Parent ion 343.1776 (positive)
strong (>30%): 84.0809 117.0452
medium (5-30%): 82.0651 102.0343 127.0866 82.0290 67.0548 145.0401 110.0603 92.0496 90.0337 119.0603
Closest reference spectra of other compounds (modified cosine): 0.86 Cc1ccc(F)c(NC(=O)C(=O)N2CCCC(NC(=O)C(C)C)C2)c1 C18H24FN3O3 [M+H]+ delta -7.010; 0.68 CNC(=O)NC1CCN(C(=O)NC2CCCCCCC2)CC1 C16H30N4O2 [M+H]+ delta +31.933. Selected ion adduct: [M+H]+. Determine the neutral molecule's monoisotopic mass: 342.1692. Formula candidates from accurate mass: C15H31FO3S2 (+1.3 ppm), C16H27N2O4P (-1.5 ppm), C18H22N4O3 (+3.3 ppm), C15H32ClO4P (-6.9 ppm), C16H32Cl2O3 (-7.4 ppm); 47 CHNOPSFCl formulas within 10 ppm. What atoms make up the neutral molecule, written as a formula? C18H22N4O3. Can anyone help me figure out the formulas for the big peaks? 127.0866 C6H11N2O+; 117.0452 C7H5N2+; 102.0343 C7H4N+; 84.0809 C5H10N+; 82.0651 C5H8N+. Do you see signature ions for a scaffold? 84.0809 = tetrahydropyridinium (piperidine type). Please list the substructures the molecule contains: amide; nitrile; benzene ring; piperidine. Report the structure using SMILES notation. CC(C)C(=O)NC1CCCN(C(=O)C(=O)Nc2cccc(C#N)c2)C1. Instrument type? Bruker timsTOF Pro 2. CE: 60 eV. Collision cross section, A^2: 188.9.
